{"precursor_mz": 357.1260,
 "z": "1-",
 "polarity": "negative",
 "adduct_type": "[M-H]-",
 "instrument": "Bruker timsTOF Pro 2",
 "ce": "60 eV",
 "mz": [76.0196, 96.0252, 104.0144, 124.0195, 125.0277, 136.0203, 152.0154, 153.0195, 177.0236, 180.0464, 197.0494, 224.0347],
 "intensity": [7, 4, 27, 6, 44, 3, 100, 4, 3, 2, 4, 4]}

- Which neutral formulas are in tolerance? C19H19FN2O4 (+1.1 ppm), C18H24ClFO4 (-4.0 ppm), C10H24FN6O3PS (-5.4 ppm), C14H25F3N2OS2 (-7.7 ppm); 93 CHNOPSFCl formulas within 10 ppm
- Formula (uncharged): C19H19FN2O4
- Deduced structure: COc1ccccc1Oc1ccc(NC(=O)C2CCNC(=O)C2)cc1F
